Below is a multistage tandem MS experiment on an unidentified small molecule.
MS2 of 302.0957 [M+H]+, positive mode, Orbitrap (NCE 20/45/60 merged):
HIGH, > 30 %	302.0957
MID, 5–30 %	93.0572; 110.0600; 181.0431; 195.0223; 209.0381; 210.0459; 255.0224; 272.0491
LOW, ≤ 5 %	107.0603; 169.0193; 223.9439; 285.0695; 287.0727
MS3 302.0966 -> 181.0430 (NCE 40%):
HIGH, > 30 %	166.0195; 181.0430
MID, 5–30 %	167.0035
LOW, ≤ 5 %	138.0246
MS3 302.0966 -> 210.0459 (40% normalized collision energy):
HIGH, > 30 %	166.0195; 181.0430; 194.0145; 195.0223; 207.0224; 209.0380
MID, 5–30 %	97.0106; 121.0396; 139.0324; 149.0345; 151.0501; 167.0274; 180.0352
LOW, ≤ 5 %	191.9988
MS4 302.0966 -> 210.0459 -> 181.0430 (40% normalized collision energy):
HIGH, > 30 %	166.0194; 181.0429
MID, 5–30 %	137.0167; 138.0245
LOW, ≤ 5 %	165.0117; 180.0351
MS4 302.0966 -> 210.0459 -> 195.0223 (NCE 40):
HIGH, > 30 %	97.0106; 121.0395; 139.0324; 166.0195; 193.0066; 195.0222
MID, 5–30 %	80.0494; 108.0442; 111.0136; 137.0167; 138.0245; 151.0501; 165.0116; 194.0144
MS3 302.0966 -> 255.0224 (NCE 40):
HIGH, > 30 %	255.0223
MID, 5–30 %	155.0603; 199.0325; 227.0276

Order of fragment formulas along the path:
C15H16N3O2S+ -(C7H7NO)-> C8H9N2OS+
C15H16N3O2S+ -(C6H6N)-> C9H10N2O2S+ -(CHO)-> C8H9N2OS+
C15H16N3O2S+ -(C6H6N)-> C9H10N2O2S+ -(CH3)-> C8H7N2O2S+
C15H16N3O2S+ -(C2H9N)-> C13H7N2O2S+
Empirical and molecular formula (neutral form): C15H15N3O2S
Which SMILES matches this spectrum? COc1ccc(OC)c2sc(NCc3ccccn3)nc12
